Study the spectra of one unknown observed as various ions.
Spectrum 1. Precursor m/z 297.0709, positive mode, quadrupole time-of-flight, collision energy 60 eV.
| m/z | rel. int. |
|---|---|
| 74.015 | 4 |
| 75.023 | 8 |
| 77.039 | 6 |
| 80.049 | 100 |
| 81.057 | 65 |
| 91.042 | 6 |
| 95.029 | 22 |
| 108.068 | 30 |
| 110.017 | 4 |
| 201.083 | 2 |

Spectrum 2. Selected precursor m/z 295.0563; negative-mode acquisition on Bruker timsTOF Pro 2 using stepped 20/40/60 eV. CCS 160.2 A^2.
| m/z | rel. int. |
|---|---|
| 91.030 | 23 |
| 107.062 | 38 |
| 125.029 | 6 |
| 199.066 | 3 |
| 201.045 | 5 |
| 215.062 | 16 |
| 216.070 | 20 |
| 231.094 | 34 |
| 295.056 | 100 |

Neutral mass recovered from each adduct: 296.0636 from 297.0709 as [M+H]+, 296.0636 from 295.0563 as [M-H]-.
formula: C13H13FN2O3S
fragments: from the [M-H]- precursor, 107.062 C6H7N2-; 91.030 C5H3N2-
smiles: COc1ccc(F)cc1S(=O)(=O)Nc1cccc(C)n1
name: 5-fluoro-2-methoxy-N-(6-methylpyridin-2-yl)benzene-1-sulfonamide
